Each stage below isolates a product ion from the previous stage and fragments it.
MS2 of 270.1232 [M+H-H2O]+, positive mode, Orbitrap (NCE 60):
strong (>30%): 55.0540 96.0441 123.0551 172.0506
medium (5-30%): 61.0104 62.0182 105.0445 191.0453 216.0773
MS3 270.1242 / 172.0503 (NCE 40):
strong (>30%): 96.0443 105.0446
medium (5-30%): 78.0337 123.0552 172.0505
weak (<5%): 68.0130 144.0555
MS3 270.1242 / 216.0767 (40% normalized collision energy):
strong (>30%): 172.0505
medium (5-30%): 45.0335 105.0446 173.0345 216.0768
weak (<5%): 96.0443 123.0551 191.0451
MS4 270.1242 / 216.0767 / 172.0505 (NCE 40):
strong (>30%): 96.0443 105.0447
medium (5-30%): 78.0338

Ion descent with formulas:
C15H16N3O2+, minus C6H10O gives C9H6N3O+
C15H16N3O2+, minus C4H6 gives C11H10N3O2+, minus C2H4O gives C9H6N3O+
formula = C15H17N3O3
smiles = c1nc2ccccn2c(=O)c1C(=O)N(CCO)C1CCC1
